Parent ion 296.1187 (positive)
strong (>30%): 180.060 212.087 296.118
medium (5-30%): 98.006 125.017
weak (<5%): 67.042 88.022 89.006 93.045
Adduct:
[M+H]+
Candidate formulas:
C20H13N3 (+1.6 ppm), C12H17N5O2S (+3.8 ppm), C19H18ClN (-4.6 ppm); 32 CHNOPSFCl formulas within 10 ppm
What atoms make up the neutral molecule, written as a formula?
C12H17N5O2S
List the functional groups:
methoxy; pyrrolidine
Name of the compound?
2-[(2R,4S)-1-(3-ethyl-1,2,4-thiadiazol-5-yl)-4-methoxypyrrolidin-2-yl]-5-methyl-1,3,4-oxadiazole
SMILES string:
n1sc(N2CC(OC)CC2c2nnc(C)o2)nc1CC
Which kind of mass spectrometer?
Bruker timsTOF Pro 2
Energy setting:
stepped 20/40/60 eV
CCS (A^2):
164.7
